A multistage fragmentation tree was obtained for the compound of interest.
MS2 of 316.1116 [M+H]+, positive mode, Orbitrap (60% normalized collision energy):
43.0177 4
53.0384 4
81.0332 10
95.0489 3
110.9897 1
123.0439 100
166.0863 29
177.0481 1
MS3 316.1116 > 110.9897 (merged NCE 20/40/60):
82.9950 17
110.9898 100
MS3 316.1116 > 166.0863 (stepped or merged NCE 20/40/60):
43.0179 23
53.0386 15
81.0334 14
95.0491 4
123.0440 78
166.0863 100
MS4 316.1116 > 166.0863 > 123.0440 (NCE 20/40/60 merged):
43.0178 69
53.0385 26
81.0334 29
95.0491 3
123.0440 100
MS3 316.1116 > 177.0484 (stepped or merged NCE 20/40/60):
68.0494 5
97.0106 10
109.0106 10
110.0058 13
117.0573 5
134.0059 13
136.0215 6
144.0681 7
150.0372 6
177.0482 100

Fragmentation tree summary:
C16H18N3O2S+ -(C7H6N2S)-> C9H12NO2+ -(C2H5N)-> C7H7O2+
C16H18N3O2S+ -(C7H9NO2)-> C9H9N2S+
1. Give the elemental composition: C16H17N3O2S
2. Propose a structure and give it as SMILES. Cc1cc(C(=O)NCCn2ccc(-c3cccs3)n2)c(C)o1
